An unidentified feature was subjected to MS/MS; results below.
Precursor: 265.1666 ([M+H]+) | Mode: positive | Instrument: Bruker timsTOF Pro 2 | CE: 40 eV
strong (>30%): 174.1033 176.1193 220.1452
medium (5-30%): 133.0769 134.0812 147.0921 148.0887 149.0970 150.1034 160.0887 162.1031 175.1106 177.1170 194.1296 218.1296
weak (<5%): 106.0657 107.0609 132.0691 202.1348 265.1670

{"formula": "C13H20N4O2", "smiles": "Cc1nc(N2CCOCC2)ccc1NC(=O)C(C)N"}
